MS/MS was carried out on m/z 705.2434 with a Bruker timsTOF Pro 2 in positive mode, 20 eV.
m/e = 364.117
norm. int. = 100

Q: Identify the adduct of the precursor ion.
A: [2M+Na]+
Q: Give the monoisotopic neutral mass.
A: 341.1263
Q: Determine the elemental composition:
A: C19H19NO5
Q: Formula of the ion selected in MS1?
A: C38H38N2NaO10+
Q: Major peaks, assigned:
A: 364.117 C19H19NNaO5+
Q: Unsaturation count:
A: 11
